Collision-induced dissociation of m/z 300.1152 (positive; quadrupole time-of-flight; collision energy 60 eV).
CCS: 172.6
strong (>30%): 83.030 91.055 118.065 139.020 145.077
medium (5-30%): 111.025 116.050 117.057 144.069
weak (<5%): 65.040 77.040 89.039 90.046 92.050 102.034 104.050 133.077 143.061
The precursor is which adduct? [M+H]+. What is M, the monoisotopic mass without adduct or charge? 299.1070. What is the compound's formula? C16H14FN3O2. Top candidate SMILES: Cc1cccc2[nH]c(CNC(=O)c3ccc(O)cc3F)nc12.
